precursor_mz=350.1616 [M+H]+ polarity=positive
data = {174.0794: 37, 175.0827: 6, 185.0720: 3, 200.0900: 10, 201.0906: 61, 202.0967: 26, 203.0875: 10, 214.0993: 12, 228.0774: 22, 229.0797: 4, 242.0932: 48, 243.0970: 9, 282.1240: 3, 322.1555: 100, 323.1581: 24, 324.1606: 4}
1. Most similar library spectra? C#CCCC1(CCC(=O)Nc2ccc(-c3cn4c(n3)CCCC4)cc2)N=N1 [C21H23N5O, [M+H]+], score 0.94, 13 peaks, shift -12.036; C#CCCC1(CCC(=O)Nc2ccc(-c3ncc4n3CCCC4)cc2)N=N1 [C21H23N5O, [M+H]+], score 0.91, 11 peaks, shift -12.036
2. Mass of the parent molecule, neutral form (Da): 349.1539
3. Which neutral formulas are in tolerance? C19H19N5O2 (+1.3 ppm), C14H27F4NS2 (+6.4 ppm), C12H24FN7S2 (+7.0 ppm), C13H23F4NO5 (+8.8 ppm); 54 CHNOPSFCl formulas within 10 ppm
4. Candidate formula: C19H19N5O2
5. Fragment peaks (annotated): 322.1555 C19H20N3O2+; 242.0932 C13H12N3O2+; 228.0774 C12H10N3O2+
6. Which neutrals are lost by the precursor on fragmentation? N2 (nitrogen) to 322.1555
7. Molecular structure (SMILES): C#CCCC1(CCC(=O)Nc2ccc3nc4n(c(=O)c3c2)CCC4)N=N1
8. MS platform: Bruker timsTOF Pro 2
9. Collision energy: stepped 20/40/60 eV
10. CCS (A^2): 190.8
